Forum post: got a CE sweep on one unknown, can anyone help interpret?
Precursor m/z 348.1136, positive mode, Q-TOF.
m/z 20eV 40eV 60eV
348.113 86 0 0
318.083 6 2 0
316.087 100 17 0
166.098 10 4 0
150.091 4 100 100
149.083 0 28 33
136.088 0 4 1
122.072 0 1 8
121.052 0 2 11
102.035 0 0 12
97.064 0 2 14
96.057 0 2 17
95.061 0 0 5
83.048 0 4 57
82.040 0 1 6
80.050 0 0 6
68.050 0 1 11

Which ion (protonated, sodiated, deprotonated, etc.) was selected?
[M+H]+
What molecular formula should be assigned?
C15H17N5O3S
Top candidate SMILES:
COCc1nc2n(n1)CCCC2NS(=O)(=O)c1ccc(C#N)cc1
